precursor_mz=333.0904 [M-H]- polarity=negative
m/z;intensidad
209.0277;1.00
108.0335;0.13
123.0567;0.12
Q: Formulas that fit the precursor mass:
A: C11H25Cl2N2O3P (-0.9 ppm), C8H17ClF2N6O4 (+2.7 ppm), C16H18N2O4S (-3.1 ppm), C13H20Cl2N4O2 (+4.0 ppm); 87 CHNOPSFCl formulas within 10 ppm
Q: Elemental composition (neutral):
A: C16H18N2O4S
Q: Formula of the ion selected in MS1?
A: C16H17N2O4S-
Q: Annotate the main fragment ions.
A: 209.0277 C10H9O3S-; 123.0567 C6H7N2O-; 108.0335 C5H4N2O-
Q: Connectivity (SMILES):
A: O=C(Nc1ccc(OC)nc1)c1ccccc1S(=O)(=O)CCC
Q: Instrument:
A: Bruker timsTOF Pro 2
Q: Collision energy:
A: 20 eV
Q: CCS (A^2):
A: 178.6
